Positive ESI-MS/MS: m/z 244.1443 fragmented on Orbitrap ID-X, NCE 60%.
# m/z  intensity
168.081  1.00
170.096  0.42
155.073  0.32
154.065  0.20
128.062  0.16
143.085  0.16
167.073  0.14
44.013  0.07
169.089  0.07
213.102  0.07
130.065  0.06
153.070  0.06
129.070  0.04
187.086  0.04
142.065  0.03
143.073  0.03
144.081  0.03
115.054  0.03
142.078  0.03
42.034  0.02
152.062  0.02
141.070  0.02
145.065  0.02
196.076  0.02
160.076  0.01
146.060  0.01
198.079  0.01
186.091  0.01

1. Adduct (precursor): [M+H]+
2. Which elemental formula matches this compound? C14H17N3O
3. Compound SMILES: CNC1CCc2[nH]c3ccc(C(N)=O)cc3c2C1
4. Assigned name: Frovatriptan
